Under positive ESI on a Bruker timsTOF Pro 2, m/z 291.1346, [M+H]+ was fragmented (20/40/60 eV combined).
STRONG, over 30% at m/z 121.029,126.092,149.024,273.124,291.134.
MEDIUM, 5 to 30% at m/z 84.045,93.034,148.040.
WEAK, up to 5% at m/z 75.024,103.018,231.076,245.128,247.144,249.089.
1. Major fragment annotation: 273.124 C15H17N2O3+, 245.128 C14H17N2O2+, 149.024 C8H5O3+, 148.040 C8H6NO2+, 126.092 C7H12NO+, 121.029 C7H5O2+, 93.034 C6H5O+, 84.045 C4H6NO+
2. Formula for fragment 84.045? C4H6NO+
3. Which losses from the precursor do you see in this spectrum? H2O (water) to 273.124; CH2O2 (formic acid (or H2O + CO)) to 245.128
4. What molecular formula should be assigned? C15H18N2O4
5. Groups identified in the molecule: carboxylic acid; amide; lactam; benzene ring
6. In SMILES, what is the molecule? CC(C)N1CCC(NC(=O)c2cccc(C(=O)O)c2)C1=O
